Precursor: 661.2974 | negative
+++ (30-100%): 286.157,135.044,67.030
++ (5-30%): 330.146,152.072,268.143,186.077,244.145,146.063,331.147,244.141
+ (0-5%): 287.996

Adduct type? [2M-H]-
Neutral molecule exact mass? 331.1532
Candidate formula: C17H21N3O4
Canonical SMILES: OC(=O)c1cnn(C2CCN(C(=O)c3c(C)oc(C)c3C)CC2)c1
Instrument: Bruker timsTOF Pro 2
Energy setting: 60 eV
Collision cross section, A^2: 275.6
